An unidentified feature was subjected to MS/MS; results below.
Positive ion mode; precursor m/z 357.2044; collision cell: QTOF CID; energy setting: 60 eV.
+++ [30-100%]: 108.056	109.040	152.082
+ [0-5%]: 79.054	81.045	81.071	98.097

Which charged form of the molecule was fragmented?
[M+H]+
Q: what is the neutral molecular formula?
C18H24N6O2
Please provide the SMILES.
Cc1cn[nH]c1C(=O)N1CCN(C(=O)c2[nH]ncc2C)C2CCCCC21
